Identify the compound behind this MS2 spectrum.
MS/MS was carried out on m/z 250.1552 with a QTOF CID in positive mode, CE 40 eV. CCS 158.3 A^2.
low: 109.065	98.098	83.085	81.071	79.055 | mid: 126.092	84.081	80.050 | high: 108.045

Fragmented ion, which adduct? [M+H]+
Monoisotopic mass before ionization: 249.1477
What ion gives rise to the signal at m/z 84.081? C5H10N+
What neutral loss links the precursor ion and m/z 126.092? C6H8N2O
Formula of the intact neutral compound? C13H19N3O2
Note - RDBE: 6
Which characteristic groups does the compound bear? amide, lactam
What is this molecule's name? N-(2,2-dimethyl-6-oxopiperidin-3-yl)-3-methyl-1H-pyrrole-2-carboxamide
Any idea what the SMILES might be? Cc1cc[nH]c1C(=O)NC1CCC(=O)NC1(C)C
